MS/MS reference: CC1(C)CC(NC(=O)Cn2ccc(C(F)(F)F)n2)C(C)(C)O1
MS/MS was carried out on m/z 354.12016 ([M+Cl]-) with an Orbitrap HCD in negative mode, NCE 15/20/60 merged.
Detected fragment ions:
[68.99523, 0.03] CF3-; [129.02643, 0.45] C5H3F2N2-; [135.01706, 0.04] C4H2F3N2-; [318.14331, 0.47] C14H19F3N3O2-; [354.11991, 1.00]
